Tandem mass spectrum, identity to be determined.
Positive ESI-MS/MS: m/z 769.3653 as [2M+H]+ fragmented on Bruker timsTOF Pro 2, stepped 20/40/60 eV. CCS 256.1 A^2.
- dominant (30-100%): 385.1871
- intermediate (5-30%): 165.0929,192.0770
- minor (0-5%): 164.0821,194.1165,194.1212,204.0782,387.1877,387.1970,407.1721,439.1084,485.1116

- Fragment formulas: 385.1871 C20H25N4O4+; 192.0770 C9H10N3O2+; 165.0929 C10H13O2+
- What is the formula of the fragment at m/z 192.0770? C9H10N3O2+
- Predicted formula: C20H24N4O4
- How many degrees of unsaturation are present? 11
- Which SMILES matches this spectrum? COc1ccc(CCN2CC(C(=O)Nc3ccc(N)nc3)CC2=O)cc1OC
- Chemical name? N-(6-aminopyridin-3-yl)-1-[2-(3,4-dimethoxyphenyl)ethyl]-5-oxopyrrolidine-3-carboxamide
